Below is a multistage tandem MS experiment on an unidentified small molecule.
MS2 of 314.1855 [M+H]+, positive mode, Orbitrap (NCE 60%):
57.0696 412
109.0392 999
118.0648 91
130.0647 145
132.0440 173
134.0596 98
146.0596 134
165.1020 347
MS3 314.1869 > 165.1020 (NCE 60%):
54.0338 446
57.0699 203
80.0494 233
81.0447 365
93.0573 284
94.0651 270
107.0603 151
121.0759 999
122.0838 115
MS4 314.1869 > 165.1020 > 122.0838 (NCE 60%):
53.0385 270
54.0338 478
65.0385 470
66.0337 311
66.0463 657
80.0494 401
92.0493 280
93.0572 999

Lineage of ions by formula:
C18H24N3O2+ -(C9H11NO)-> C9H13N2O+ -(C2H3O)-> C7H10N2+
Q: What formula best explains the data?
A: C18H23N3O2
Q: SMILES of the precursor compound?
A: Cn1nc(C(C)(C)C)cc1C(=O)N1CC(CO)c2ccccc21
